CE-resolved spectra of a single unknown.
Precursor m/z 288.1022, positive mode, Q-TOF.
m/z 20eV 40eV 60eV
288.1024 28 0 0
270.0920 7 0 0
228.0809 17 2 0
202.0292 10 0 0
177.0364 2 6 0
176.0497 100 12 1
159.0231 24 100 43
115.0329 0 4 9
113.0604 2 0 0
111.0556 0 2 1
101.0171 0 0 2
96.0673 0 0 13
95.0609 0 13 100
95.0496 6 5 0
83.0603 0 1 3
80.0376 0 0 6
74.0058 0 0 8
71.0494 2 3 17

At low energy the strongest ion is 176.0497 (C5H10N3O2S+), but at high energy 95.0609 (C5H7N2+) outgrows it.
adduct: [M+H]+
fragments: 228.0809 C9H14N3O2S+; 202.0292 C6H8N3O3S+; 176.0497 C5H10N3O2S+; 159.0231 C5H7N2O2S+; 95.0609 C5H7N2+; 71.0494 C4H7O+
formula: C11H17N3O4S
smiles: Cc1nc(S(=O)(=O)NC2(CC(=O)O)CCC2)cn1C
name: 2-[1-(1,2-dimethyl-1H-imidazole-4-sulfonamido)cyclobutyl]acetic acid
